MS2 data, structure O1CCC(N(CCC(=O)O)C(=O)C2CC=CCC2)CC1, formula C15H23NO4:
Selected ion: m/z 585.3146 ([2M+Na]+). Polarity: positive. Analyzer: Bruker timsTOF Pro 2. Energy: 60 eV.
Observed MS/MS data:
m/z (Th), height
136.075, 4
149.057, 9
178.084, 76
196.095, 89
258.113, 5
304.152, 100
CCS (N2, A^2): 242.9
